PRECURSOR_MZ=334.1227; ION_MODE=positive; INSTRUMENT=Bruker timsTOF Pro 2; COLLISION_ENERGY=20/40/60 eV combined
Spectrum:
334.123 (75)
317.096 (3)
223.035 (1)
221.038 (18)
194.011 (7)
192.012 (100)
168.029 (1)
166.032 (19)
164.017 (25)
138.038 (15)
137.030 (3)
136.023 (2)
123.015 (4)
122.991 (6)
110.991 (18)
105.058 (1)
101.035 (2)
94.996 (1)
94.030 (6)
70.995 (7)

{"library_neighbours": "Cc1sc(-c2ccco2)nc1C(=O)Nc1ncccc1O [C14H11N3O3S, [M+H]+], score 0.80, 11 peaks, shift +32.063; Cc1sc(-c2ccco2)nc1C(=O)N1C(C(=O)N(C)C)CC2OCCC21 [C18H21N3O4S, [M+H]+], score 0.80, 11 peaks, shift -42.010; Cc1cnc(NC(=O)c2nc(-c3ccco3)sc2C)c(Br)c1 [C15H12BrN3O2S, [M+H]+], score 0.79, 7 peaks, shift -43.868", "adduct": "[M+H]+", "formula": "C16H19N3O3S", "fragments": "221.038 C10H9N2O2S+; 192.012 C9H6NO2S+; 166.032 C8H8NOS+; 164.017 C8H6NOS+; 138.038 C7H8NS+; 123.015 C6H5NS+; 110.991 C5H3OS+; 94.030 C5H4NO+", "smiles": "n1c(-c2ccco2)sc(C)c1C(=O)N(CC(N)=O)C1CCCC1", "name": "2-{N-cyclopentyl-1-[2-(furan-2-yl)-5-methyl-1,3-thiazol-4-yl]formamido}acetamide"}
